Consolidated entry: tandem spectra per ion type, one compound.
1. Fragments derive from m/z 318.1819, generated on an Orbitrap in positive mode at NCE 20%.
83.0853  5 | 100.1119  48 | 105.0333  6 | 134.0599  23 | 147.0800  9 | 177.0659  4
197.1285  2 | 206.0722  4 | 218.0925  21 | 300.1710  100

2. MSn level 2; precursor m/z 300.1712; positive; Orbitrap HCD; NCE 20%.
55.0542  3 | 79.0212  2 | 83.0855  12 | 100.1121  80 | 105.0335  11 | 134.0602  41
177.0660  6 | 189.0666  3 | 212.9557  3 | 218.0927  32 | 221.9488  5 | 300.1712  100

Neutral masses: 317.1746 from 318.1819 as [M+H]+; 317.1745 from 300.1712 as [M+H-H2O]+.
Suggest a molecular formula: C17H23N3O3. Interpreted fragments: from the [M+H]+ precursor, 300.1710 C17H22N3O2+, 218.0925 C11H12N3O2+, 100.1119 C6H14N+, 83.0853 C6H11+. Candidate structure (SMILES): Cc1noc(-c2ccccc2)c1NC(=O)NC(C)(C)C(C)(C)O.
